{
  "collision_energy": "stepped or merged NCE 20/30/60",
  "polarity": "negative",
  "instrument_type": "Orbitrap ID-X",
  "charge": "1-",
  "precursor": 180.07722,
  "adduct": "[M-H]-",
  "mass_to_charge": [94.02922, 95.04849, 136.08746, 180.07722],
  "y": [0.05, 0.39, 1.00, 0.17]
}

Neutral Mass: 181.0851
Candidate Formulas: C8H11N3O2 (-3.5 ppm)
Formula: C8H11N3O2
Precursor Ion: C8H10N3O2-
Smiles: C1CC(C(=O)O)Cn2nc(C)nc21
